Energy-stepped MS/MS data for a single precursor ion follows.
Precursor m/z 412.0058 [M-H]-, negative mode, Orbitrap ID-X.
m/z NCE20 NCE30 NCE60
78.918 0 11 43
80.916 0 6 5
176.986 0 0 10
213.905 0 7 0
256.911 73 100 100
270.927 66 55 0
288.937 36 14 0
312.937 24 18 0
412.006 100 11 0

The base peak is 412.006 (C16H16BrClN3O3-) when the collision energy is low and 256.911 (C8H3BrClN2O-) when it is high.
FRAGMENTS	312.937 C11H7BrClN2O2-; 270.927 C9H5BrClN2O-; 256.911 C8H3BrClN2O-; 78.918 Br-
FORMULA	C16H17BrClN3O3
CLASS	Benzodiazines
NP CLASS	Alkaloids / Anthranilic acid alkaloids
SMILES	O=c1c2cc(Cl)c(Br)cc2ncn1CC(=O)CC1NCCCC1O
NAME	Halofuginone
REPORTED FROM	Hydrangea febrifuga
